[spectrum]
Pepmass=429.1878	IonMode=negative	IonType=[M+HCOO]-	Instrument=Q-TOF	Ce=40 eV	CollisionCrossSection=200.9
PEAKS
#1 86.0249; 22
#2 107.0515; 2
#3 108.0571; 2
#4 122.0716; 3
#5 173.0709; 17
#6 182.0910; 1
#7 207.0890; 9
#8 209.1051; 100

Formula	C19H24N6O3
Smiles	Cc1ccc(-c2nnc(C(C)Nc3cnn(CC(=O)NCCO)c3)o2)cc1C
